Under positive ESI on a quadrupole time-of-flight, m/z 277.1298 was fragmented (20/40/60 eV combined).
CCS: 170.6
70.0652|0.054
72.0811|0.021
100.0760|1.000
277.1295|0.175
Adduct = [M+H]+
Formula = C13H16N4O3
Precursor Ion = C13H17N4O3+
Diagnostic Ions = 100.0760 = methylene-morpholinium
Smiles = O=C(CN1CCOCC1)Nc1ccc2[nH]c(=O)[nH]c2c1
